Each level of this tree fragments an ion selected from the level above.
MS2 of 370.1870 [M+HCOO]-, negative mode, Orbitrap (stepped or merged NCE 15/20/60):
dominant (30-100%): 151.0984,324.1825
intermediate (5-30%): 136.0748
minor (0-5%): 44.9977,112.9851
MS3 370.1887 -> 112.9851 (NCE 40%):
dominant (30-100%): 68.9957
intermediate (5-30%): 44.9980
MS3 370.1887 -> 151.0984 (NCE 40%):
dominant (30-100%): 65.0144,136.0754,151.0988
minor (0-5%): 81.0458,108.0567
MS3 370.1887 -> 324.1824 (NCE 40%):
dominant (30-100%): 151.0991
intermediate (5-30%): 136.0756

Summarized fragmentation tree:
C19H24N5O3- -(C12H13NO3)-> C7H11N4-
C19H24N5O3- -(CH2O2)-> C18H22N5O-
From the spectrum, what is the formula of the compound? C18H23N5O. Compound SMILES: Cc1cc(NC(=O)NC2Cc3ccccc3C2C)c(N(C)C)nn1.
